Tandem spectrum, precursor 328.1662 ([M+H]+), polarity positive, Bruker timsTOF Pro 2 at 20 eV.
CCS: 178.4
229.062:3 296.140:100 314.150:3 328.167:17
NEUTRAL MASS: 327.1583
FORMULA: C18H21N3O3
FRAGMENTS: 296.140 C17H18N3O2+
RDBE: 10
GROUPS: ester, amide, methoxy, benzene ring, piperidine, pyrazole
SMILES: C1C(C)CCCN1C(=O)c1cc(C(=O)OC)nn1-c1ccccc1
